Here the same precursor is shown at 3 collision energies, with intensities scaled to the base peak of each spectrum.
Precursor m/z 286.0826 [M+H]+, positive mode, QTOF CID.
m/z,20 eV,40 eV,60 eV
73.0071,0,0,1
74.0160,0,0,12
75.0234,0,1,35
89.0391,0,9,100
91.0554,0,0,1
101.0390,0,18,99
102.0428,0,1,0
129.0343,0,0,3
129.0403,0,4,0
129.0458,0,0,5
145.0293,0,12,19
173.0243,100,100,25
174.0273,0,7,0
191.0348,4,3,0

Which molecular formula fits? C14H11N3O4
Structure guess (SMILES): CCc1nonc1NC(=O)c1cc2ccccc2oc1=O
